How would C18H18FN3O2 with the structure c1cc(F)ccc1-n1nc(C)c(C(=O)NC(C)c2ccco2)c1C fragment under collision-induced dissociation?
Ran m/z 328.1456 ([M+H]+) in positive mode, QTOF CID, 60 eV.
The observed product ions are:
mz <- c(135.049, 148.056, 151.068, 191.099, 122.041, 149.061, 110.041, 95.030)
relInt <- c(100, 35, 30, 29, 21, 19, 18, 17)
ann <- c(NA, NA, NA, "C11H12FN2+", NA, NA, NA, "C6H4F+")
